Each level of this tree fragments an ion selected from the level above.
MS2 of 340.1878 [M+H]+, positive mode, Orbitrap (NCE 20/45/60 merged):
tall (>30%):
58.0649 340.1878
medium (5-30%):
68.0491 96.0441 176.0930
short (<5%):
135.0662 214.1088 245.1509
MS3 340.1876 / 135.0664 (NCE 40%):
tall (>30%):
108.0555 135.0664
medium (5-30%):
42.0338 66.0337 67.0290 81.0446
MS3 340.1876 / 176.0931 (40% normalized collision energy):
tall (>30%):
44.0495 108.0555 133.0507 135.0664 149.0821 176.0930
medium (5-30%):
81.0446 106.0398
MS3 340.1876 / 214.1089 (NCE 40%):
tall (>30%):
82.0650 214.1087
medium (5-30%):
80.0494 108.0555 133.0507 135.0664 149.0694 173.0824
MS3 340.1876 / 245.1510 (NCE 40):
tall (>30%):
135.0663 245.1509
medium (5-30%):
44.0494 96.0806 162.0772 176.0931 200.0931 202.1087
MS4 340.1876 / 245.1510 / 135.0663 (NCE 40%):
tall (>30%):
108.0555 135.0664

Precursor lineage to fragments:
C17H22N7O+, minus C11H15N3O gives C6H7N4+
C17H22N7O+, minus C9H12N2O gives C8H10N5+
C17H22N7O+, minus C6H10N2O gives C11H12N5+
C17H22N7O+, minus C5H5NO gives C12H17N6+, minus C6H10N2 gives C6H7N4+
FORMULA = C17H21N7O
SMILES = Cc1cc(CN2CC3CN(c4ncnc5c4ncn5C)CC3C2)on1
